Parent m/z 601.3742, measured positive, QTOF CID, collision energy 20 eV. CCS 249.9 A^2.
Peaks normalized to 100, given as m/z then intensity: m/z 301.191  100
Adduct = [2M+H]+
Formula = C18H24N2O2
Rdbe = 8
